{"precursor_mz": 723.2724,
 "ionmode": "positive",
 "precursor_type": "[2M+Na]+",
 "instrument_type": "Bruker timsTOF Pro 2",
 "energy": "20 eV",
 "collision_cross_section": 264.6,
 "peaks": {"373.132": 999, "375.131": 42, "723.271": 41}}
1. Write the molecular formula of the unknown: C16H22N4O3S
